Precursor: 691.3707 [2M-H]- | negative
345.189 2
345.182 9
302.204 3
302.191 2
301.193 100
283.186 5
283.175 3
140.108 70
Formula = C19H26N2O4
Precursor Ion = C38H51N4O8-
Name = 2-(3,4-dimethylphenyl)-2-[2-(2-oxoazocan-1-yl)acetamido]acetic acid
Smiles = Cc1ccc(C(NC(=O)CN2CCCCCCC2=O)C(=O)O)cc1C
Instrument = Bruker timsTOF Pro 2
Collision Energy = 40 eV
Ccs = 259.9
